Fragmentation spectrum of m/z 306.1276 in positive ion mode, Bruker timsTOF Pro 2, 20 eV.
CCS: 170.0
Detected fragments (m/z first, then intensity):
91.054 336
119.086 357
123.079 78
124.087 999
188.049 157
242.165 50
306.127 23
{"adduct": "[M+H]+", "formula": "C15H19N3O2S", "smiles": "CCC(c1ccccc1)S(=O)(=O)Cc1nc(C2CC2)n[nH]1"}
